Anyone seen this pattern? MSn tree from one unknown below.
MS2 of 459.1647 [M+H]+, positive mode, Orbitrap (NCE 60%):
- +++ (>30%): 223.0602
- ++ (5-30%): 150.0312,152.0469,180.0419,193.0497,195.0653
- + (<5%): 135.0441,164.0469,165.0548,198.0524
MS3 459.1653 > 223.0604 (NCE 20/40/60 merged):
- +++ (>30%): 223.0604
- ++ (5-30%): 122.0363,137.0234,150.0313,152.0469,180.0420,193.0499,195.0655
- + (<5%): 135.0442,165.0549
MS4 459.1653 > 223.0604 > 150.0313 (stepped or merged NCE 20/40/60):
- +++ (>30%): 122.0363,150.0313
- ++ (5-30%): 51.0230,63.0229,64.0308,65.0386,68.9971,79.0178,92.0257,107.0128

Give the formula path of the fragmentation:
C24H27O9+ -(C13H16O4)-> C11H11O5+ -(C3H5O2)-> C8H6O3+
Formula: C24H26O9
Class: Benzenoids > Benzene and substituted derivatives > Benzophenones
Smiles: COC(=O)c1cc(OC)cc(OC)c1C(=O)c1c(OC)cc2c(c1O)C1CCCC(C)(O2)O1
